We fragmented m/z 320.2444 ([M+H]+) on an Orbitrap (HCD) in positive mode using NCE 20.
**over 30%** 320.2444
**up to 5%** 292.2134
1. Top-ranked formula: C17H29N5O
2. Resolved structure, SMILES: CC1CC(C)CN(c2nnc(C3CCC3)n2CC(=O)N(C)C)C1
